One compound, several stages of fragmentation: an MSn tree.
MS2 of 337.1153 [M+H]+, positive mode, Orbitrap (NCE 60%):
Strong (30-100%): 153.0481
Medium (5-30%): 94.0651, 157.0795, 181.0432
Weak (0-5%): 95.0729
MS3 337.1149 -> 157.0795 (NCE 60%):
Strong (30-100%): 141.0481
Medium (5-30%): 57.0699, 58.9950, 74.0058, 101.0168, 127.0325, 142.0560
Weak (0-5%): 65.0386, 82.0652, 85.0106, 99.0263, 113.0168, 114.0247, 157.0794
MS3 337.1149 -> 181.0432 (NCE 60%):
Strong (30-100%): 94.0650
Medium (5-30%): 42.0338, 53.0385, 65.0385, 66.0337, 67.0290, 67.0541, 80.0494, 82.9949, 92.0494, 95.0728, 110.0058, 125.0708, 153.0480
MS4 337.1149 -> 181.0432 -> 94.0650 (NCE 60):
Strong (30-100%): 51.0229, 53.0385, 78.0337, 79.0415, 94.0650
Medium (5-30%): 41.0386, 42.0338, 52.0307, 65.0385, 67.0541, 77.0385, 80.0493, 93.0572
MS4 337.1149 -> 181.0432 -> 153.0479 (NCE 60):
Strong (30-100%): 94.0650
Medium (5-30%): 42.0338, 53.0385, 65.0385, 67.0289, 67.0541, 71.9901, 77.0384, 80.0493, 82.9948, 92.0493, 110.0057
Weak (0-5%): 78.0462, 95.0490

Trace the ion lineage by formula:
C15H21N4OS2+ -(C8H8N2OS)-> C7H13N2S+
C15H21N4OS2+ -(C7H12N2S)-> C8H9N2OS+ -(CO)-> C7H9N2S+
formula	C15H20N4OS2
smiles	Cc1cc(C)nc(SCC(=O)Nc2nc(C(C)(C)C)cs2)n1
